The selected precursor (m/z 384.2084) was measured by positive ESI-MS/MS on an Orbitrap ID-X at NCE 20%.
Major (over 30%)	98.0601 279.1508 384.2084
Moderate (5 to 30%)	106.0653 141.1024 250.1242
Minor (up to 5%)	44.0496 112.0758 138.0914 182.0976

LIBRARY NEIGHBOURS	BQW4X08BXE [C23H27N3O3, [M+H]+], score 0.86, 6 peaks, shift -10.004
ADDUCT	[M+H]+
CANDIDATE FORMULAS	C16H34ClN3O3S (+0.5 ppm), C22H26FN3O2 (+0.6 ppm), C14H30FN5O4S (+2.3 ppm), C20H31FNO3P (-3.7 ppm), C21H31ClFNO2 (-4.2 ppm); 28 CHNOPSFCl formulas within 5 ppm
FORMULA	C22H26FN3O2
FRAGMENTS	279.1508 C15H20FN2O2+; 250.1242 C14H17FNO2+; 141.1024 C7H13N2O+; 138.0914 C8H12NO+; 106.0653 C7H8N+; 98.0601 C5H8NO+
CLASS	Organoheterocyclic compounds / Azaspirodecane derivatives
GROUPS	lactam; tertiary amine; aniline nitrogen; benzene ring; piperidine; aryl fluoride
SMILES	O=C1NCN(c2ccccc2)C12CCN(CCCOc1ccc(F)cc1)CC2
NAME	Spiramide
